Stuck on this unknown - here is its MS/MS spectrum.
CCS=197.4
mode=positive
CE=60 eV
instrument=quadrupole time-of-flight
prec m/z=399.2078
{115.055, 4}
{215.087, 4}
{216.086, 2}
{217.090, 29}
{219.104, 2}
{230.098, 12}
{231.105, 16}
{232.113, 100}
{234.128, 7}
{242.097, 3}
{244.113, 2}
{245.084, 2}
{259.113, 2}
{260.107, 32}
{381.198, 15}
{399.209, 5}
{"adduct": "[M+H]+", "neutral_mass": "398.1994", "precursor_ion": "C26H27N2O2+", "fragments": "260.107 C18H14NO+, 232.113 C17H14N+, 217.090 C16H11N+", "formula": "C26H26N2O2", "rdbe": "15", "groups": "amide, alcohol, benzene ring, pyridine, pyrrolidine", "smiles": "Cc1nc2ccccc2c(-c2ccccc2)c1CC(=O)N1CC2CC3CC2C1C3O", "name": "1-{2-hydroxy-4-azatricyclo[4.2.1.0,3,7]nonan-4-yl}-2-(2-methyl-4-phenylquinolin-3-yl)ethan-1-one"}
